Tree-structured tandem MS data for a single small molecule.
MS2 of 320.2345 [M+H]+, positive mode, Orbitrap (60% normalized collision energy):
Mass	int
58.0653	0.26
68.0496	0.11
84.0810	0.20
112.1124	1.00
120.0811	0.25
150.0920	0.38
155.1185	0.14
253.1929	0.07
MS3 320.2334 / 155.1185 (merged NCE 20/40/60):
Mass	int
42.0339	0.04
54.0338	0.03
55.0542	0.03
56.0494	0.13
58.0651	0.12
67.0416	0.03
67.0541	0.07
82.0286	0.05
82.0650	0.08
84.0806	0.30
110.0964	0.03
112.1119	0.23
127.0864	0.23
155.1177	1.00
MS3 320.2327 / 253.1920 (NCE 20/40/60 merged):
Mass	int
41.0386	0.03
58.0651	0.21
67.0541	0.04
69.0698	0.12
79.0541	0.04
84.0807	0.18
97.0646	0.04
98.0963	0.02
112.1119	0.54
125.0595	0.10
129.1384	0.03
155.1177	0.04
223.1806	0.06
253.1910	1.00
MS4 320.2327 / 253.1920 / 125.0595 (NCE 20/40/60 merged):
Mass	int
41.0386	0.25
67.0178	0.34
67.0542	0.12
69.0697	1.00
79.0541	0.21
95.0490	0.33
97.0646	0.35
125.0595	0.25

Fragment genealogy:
C18H30N3O2+, minus C10H15NO gives C8H15N2O+
C18H30N3O2+, minus C4H5N gives C14H25N2O2+, minus C7H16N2 gives C7H9O2+
FORMULA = C18H29N3O2
SMILES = CCN1CCCC1CNC(=O)CC1(n2cccc2)CCOCC1
